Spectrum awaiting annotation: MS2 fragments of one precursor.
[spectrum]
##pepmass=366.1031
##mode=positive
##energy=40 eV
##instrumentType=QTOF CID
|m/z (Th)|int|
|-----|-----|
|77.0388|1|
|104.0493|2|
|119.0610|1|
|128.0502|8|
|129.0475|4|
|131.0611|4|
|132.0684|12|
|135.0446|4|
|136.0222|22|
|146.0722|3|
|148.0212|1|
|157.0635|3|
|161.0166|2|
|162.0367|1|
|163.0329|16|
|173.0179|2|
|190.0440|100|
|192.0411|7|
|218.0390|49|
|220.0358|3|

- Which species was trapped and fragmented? [M+H]+
- Neutral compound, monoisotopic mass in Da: 365.0946
- Proposed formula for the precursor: C18H16N5O2S+
- Anyone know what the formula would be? C18H15N5O2S
- Predicted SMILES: COc1ccccc1-c1noc(CSc2nncn2-c2ccccc2)n1
- Name: 3-(2-methoxyphenyl)-5-{[(4-phenyl-4H-1,2,4-triazol-3-yl)sulfanyl]methyl}-1,2,4-oxadiazole
